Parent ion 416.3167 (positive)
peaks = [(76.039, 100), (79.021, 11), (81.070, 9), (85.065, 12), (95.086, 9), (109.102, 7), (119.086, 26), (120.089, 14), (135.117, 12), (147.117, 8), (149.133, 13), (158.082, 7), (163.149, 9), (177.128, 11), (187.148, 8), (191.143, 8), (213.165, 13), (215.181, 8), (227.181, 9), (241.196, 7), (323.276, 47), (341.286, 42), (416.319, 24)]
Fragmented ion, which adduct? [M+H-H2O]+
Formulas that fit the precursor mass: C19H43N7O2S (+0.2 ppm), C26H43NO4 (+1.8 ppm), C24H45F2NOS (+2.3 ppm), C24H40FN5O (-3.9 ppm); 11 CHNOPSFCl formulas within 5 ppm
Molecular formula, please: C26H43NO4
Report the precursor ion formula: C26H42NO3+
What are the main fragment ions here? 341.286 C24H37O+, 323.276 C24H35+, 213.165 C16H21+, 149.133 C11H17+, 135.117 C10H15+, 119.086 C9H11+, 85.065 C5H9O+, 76.039 C2H6NO2+
Compound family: Lipids and lipid-like molecules > Steroids and steroid derivatives
NP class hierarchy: Terpenoids / Steroids
Deduced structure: CC(CCC(=O)NCC(=O)O)C1CCC2C3CCC4CC(O)CCC4(C)C3CCC12C
Structure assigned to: Glycolithocholic acid
Reference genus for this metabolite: Homo
Instrument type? Orbitrap ID-X
Energy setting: NCE 30%
